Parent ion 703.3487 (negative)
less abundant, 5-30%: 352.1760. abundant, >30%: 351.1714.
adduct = [2M-H]-
formula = C21H24N2O3
fragments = 351.1714 C21H23N2O3-
instrument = Bruker timsTOF Pro 2
collision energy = 20 eV
ccs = 261.1
